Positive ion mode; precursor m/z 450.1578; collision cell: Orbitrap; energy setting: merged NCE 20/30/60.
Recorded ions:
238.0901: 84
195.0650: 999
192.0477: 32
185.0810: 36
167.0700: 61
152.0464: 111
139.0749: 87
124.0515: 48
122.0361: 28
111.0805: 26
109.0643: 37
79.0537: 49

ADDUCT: [M+H]+
FORMULA: C22H27NO7S
SMILES: CCOC(=O)c1c(NC(=O)c2cc(OC)c(OC)c(OC)c2)sc2c1CC(C)(C)OC2
NAME: ethyl 5,5-dimethyl-2-[(3,4,5-trimethoxybenzoyl)amino]-4,7-dihydro-5H-thieno[2,3-c]pyran-3-carboxylate
